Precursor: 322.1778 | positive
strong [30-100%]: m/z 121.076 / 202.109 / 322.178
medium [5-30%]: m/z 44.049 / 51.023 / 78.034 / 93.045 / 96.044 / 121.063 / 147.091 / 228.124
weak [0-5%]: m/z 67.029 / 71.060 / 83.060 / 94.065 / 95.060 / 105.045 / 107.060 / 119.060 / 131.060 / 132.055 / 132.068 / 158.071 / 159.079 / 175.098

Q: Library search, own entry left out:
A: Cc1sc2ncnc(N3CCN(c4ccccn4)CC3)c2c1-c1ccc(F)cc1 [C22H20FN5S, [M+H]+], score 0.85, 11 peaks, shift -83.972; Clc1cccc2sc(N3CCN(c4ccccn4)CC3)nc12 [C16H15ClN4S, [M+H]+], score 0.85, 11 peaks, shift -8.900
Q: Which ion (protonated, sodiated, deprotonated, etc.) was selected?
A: [M+H]+
Q: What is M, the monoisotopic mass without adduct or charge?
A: 321.1702
Q: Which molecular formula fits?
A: C17H19N7
Q: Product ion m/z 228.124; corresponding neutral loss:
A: C5H6N2
Q: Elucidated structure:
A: Cc1cnn(-c2cc(N3CCN(c4ccccn4)CC3)ncn2)c1
Q: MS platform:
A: Orbitrap ID-X, MSn scans merged into one pseudo-MS2
Q: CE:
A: merged NCE 20/40/45/60
